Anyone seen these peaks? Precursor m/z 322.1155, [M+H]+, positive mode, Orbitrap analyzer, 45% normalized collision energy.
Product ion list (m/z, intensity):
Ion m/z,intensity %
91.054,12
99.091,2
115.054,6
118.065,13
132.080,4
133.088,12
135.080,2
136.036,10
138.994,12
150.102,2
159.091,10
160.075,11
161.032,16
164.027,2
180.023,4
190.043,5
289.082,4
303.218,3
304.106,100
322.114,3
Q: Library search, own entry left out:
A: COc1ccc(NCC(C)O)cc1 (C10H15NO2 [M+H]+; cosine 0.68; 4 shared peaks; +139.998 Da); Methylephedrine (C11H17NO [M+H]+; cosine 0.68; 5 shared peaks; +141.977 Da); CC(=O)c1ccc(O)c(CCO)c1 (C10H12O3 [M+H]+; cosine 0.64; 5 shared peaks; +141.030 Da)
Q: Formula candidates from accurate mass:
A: C14H19N5S2 (+0.1 ppm), C9H22F2N3O3PS (-1.7 ppm), C16H14F3N3O (-2.1 ppm); 27 CHNOPSFCl formulas within 5 ppm
Q: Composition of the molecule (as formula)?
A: C16H14F3N3O
Q: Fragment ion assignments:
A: 304.106 C16H13F3N3+; 289.082 C15H10F3N3+; 161.032 C6H4F3N2+; 160.075 C10H10NO+; 133.088 C9H11N+; 118.065 C8H8N+; 115.054 C9H7+; 91.054 C7H7+
Q: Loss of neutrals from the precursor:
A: H2O (water) to 304.106
Q: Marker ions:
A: 91.054 = benzyl/tropylium
Q: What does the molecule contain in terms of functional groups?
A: amide, benzene ring, pyrimidine, trifluoromethyl
Q: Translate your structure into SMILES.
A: Cc1nc(C(=O)N2c3ccccc3CC2C)cc(C(F)(F)F)n1
